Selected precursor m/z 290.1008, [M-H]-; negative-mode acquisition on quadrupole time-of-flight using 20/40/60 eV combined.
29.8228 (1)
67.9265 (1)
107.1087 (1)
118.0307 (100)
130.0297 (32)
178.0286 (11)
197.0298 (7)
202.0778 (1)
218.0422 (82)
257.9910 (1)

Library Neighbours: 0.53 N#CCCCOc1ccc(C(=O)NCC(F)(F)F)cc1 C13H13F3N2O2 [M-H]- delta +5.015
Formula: C13H16F3NO3
Precursor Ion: C13H15F3NO3-
Fragments: 197.0298 C9H5F2NO2-, 130.0297 C8H4NO-
Smiles: CCC(O)COc1ccc(C(=O)NCC(F)(F)F)cc1
